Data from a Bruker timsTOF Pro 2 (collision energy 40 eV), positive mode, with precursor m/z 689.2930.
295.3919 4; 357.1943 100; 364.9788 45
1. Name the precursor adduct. [2M+Na]+
2. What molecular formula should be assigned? C17H23N3O2S
3. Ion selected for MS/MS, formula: C34H46N6NaO4S2+
4. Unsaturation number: 8
